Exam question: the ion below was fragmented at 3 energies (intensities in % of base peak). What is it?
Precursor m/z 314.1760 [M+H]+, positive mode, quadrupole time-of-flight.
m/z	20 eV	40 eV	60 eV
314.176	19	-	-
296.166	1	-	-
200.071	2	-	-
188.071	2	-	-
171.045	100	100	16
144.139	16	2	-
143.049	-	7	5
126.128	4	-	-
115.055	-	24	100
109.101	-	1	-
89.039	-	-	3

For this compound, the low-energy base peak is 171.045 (C11H7O2+) and the high-energy base peak is 115.055 (C9H7+).
Fragment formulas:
171.045 C11H7O2+, 144.139 C8H18NO+, 115.055 C9H7+
Molecular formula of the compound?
C19H23NO3
Predicted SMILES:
CC1CC(CCNC(=O)c2cc3ccccc3cc2O)CCO1
